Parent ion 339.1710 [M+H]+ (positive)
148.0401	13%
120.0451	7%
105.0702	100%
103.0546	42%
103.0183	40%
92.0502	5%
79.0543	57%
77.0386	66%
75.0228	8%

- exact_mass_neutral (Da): 338.1630
- Which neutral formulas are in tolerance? C20H22N2O3 (+2.0 ppm), C15H23ClN6O (+4.5 ppm), C10H20F6N6 (-4.9 ppm); 46 CHNOPSFCl formulas within 10 ppm
- Formula: C20H22N2O3
- What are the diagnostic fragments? 77.0386 = phenyl
- SMILES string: c1ccccc1CCN(C(=O)c1ccc(C(N)=O)cc1)C1CCOC1
- Instrument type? Bruker timsTOF Pro 2
- Energy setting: 60 eV
- CCS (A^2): 180.4
